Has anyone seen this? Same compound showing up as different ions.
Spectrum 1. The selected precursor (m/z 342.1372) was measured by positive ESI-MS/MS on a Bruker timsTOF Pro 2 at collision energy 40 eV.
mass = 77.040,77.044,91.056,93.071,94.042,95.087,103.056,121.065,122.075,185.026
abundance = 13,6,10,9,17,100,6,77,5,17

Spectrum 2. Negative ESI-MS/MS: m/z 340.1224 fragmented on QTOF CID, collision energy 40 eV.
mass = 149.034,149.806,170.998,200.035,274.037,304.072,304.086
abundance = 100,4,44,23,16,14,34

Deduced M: 341.1299 from 342.1372 as [M+H]+; 341.1297 from 340.1224 as [M-H]-.
1. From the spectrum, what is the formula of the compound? C16H23NO5S
2. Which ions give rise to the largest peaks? from the [M-H]- precursor, 170.998 C6H5NO3S-
3. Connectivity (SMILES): O=S(=O)(NCC1CCC(C(=O)O)CC1)c1cccc(OCC)c1
